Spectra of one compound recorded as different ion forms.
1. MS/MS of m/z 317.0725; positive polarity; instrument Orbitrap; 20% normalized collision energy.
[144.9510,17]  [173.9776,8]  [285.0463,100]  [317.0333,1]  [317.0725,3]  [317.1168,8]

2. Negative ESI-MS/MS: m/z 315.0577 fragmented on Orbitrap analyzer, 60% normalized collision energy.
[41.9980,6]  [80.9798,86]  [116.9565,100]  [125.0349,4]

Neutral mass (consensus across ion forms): 316.0652 from 317.0725 as [M+H]+, 316.0650 from 315.0577 as [M-H]-
Elemental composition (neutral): C13H17ClN2O3S. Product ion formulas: from the [M-H]- precursor, 116.9565 C4H2ClS-, 80.9798 C4HS-, 41.9980 CNO-. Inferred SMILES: COC(=O)N1CCC(CNC(=O)c2ccc(Cl)s2)CC1.
